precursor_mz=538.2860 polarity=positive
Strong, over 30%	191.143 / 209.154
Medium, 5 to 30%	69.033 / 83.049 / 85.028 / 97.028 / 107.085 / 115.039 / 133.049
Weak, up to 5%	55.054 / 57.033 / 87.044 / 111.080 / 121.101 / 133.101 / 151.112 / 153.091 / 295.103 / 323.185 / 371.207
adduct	[M+NH4]+
candidate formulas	C27H43Cl2FO4 (-0.1 ppm), C24H40O12 (+0.4 ppm), C24H45ClF3O2PS (+0.6 ppm), C34H33FN2O2 (-0.8 ppm), C19H42Cl2N6O6 (-4.1 ppm); 140 CHNOPSFCl formulas within 5 ppm
formula	C24H40O12
rdbe	5
np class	Terpenoids / Apocarotenoids / Megastigmanes
smiles	CC(C=CC1(O)C(C)CC(=O)CC1(C)C)OC1OC(COC2OCC(O)C(O)C2O)C(O)C(O)C1O
reported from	Alangium platanifolium
instrument	Orbitrap ID-X
collision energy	NCE 15/20/60 merged
